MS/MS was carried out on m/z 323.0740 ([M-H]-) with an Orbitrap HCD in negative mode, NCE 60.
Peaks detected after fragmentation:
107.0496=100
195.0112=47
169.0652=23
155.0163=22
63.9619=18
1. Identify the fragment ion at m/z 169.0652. C12H9O-
2. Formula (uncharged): C19H16O3S
3. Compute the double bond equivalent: 12
4. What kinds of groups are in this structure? ketone, benzene ring
5. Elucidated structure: Cc1ccc(S(=O)(=O)CC(=O)c2ccc3ccccc3c2)cc1
6. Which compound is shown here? 1-(2-Naphthyl)-2-tosylethanone
